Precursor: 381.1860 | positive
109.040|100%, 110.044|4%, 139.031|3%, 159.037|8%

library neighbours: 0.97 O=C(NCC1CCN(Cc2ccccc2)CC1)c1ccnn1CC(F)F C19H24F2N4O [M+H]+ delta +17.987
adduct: [M+H]+
neutral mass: 380.1772
candidate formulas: C22H27F3S (+0.4 ppm), C17H22F2N6O2 (+3.9 ppm), C22H22F2N4 (-6.7 ppm); 80 CHNOPSFCl formulas within 10 ppm
formula: C17H22F2N6O2
fragments: 159.037 C6H5F2N2O+; 109.040 C5H5N2O+
rdbe: 9
smiles: Cn1cc(C(=O)NCC2CCN(C(=O)c3ccnn3CC(F)F)CC2)cn1
instrument: Bruker timsTOF Pro 2
collision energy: 40 eV
ccs: 185.8
